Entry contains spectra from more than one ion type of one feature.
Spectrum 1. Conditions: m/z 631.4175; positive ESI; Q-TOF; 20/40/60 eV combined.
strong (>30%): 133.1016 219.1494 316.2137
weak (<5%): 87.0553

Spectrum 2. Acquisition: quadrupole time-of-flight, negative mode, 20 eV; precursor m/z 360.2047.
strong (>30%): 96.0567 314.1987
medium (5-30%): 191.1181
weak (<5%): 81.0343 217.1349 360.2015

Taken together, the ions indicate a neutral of 315.2051 from 631.4175 as [2M+H]+; 315.2065 from 360.2047 as [M+HCOO]-.
1. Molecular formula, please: C17H25N5O
2. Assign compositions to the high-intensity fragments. from the [M+HCOO]- precursor, 314.1987 C17H24N5O-; 191.1181 C11H15N2O-; 96.0567 C4H6N3-
3. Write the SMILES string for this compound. CCc1nncn1CCNC(=O)NCc1c(C)cc(C)cc1C
